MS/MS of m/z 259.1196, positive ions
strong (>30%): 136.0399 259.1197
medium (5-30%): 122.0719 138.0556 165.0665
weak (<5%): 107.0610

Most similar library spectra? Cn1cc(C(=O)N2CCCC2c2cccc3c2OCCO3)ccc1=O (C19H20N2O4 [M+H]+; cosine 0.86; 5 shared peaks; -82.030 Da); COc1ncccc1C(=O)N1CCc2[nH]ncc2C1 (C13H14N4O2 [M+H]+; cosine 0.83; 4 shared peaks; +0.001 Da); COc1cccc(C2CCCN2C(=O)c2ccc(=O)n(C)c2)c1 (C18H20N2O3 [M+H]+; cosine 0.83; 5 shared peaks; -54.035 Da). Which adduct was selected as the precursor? [M+H]+. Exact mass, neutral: 258.1117. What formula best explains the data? C13H14N4O2. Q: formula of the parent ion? C13H15N4O2+. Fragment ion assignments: 165.0665 C8H9N2O2+, 138.0556 C7H8NO2+, 136.0399 C7H6NO2+, 122.0719 C6H8N3+, 107.0610 C6H7N2+. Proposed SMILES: COc1ccc(C(=O)N2CCc3[nH]ncc3C2)cn1. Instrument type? Bruker timsTOF Pro 2. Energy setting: 20 eV. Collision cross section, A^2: 162.9.
